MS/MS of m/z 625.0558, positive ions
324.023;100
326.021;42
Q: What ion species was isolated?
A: [2M+Na]+
Q: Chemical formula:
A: C13H13ClFNO2S
Q: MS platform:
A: Bruker timsTOF Pro 2
Q: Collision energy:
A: 20 eV
Q: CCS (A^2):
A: 234.6
